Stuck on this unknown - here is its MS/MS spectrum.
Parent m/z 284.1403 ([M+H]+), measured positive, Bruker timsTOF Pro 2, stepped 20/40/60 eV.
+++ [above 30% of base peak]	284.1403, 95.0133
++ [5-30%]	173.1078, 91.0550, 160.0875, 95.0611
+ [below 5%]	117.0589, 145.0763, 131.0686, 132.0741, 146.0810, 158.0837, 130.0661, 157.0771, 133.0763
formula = C16H17N3O2
rdbe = 10
groups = amide; pyrrolidine; furan; pyrazole
smiles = Cn1nccc1C1=CC2CCC(C1)N2C(=O)c1ccco1
